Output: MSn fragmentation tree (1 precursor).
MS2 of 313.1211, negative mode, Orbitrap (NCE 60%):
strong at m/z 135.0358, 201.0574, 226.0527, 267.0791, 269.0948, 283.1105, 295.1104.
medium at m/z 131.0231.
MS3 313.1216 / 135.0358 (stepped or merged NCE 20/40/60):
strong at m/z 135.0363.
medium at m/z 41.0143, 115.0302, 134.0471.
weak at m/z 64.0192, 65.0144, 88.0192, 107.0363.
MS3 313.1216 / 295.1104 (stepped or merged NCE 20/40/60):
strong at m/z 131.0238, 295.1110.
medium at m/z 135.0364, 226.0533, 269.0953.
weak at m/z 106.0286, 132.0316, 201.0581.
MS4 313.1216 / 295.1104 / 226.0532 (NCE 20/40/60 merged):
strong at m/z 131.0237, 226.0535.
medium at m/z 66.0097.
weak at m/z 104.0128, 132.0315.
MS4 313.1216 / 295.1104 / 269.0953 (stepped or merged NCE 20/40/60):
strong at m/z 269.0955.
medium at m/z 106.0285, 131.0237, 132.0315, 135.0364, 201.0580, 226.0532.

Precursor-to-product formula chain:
C15H14FN6O-, minus H2O gives C15H12FN6-, minus C4H7N gives C11H5FN5-
C15H14FN6O-, minus H2O gives C15H12FN6-, minus C2H2 gives C13H10FN6-
ADDUCT	[M-H]-
FORMULA	C15H15FN6O
SMILES	Fc1ccc(Nc2nc(N3CCOCC3)c3[nH]cnc3n2)cc1
